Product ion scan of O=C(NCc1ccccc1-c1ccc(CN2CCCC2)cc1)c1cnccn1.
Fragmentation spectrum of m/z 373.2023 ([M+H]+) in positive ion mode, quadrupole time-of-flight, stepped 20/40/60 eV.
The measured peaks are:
179.0862	100	C14H11+
373.2031	46	C23H25N4O+
178.0785	32	C14H10+
302.1289	12	C19H16N3O+
194.0969	3	C14H12N+
Ion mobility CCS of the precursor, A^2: 185.6
